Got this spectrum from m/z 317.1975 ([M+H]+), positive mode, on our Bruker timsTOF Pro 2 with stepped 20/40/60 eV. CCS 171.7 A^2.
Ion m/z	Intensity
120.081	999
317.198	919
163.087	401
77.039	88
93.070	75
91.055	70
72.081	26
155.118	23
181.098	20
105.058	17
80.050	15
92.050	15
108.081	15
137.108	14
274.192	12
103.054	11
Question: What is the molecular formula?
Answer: C17H24N4O2
Question: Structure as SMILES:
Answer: Cc1cc(C)c(CNC(=O)NCC2CC(=O)N(C3CC3)C2)cn1
